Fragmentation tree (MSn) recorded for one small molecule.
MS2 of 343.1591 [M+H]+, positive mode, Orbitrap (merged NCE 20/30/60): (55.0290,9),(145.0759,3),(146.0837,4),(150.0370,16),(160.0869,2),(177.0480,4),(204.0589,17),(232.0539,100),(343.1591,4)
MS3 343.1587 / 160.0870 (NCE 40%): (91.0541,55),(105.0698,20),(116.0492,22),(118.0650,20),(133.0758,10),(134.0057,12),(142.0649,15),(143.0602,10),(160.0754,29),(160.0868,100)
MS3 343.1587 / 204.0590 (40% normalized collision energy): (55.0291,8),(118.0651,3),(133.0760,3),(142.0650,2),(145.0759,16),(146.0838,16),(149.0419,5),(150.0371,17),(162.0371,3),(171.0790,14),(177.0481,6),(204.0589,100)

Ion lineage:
C18H23N4OS+, minus C9H13NOS gives C9H10N3+
C18H23N4OS+, minus C8H13NO gives C10H10N3S+
Question: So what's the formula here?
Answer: C18H22N4OS
Question: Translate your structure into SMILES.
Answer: Cc1ccc(-n2cnnc2SCC(=O)N2CCC(C3CC3)C2)cc1
